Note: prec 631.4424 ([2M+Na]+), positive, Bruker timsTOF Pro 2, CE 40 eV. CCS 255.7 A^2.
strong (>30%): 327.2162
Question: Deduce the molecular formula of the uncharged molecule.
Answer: C17H28N4O
Question: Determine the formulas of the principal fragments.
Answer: 327.2162 C17H28N4NaO+
